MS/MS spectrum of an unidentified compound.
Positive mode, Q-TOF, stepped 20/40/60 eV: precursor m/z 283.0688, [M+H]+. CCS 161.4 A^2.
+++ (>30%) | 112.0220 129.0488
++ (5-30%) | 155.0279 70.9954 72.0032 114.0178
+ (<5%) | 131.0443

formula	C11H14N4OS2
smiles	Cc1csc(CNC(=O)NCc2csc(C)n2)n1
